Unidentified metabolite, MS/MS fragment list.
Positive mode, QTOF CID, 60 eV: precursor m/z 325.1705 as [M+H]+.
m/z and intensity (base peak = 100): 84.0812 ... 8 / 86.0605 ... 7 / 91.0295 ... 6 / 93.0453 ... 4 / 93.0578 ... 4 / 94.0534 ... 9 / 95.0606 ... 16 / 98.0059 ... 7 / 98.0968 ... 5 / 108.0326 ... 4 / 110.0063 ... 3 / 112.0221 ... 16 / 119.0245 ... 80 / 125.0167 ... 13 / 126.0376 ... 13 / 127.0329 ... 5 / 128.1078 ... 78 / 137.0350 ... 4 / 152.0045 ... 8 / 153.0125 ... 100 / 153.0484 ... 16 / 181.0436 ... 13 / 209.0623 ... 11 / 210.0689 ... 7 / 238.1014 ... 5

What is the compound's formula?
C15H24N4O2S
Top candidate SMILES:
CCSc1ccc(NC(=O)NC(C)CN2CCOCC2)cn1
